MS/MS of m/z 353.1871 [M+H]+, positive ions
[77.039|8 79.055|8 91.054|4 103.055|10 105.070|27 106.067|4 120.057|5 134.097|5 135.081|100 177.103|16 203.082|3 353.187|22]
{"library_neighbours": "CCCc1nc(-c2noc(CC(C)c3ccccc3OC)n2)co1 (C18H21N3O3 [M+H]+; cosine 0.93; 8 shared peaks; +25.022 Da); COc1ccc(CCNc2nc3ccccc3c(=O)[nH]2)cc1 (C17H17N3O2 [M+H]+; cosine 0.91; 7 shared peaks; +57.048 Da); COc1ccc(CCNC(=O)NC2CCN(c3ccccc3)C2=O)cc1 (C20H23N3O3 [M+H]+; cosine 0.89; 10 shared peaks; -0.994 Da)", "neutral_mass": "352.1787", "formula": "C21H24N2O3", "groups": "amide, methoxy, benzene ring", "smiles": "COc1ccc(C(C)CC(=O)N2CCCc3c(C(N)=O)cccc32)cc1", "instrument": "Bruker timsTOF Pro 2", "collision_energy": "stepped 20/40/60 eV", "ccs": "188.7"}
